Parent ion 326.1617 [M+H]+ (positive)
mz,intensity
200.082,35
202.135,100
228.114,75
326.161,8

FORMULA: C17H19N5O2
FRAGMENTS: 228.114 C13H14N3O+; 202.135 C12H16N3+; 200.082 C11H10N3O+
SMILES: N#Cc1ccccc1N1CCCN(C(=O)NCc2ccon2)CC1
INSTRUMENT: Bruker timsTOF Pro 2
COLLISION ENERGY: 20 eV
CCS: 170.9
